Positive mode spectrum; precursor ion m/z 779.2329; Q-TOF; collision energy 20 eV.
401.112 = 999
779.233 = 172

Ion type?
[2M+Na]+
Which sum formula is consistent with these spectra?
C21H18N2O5
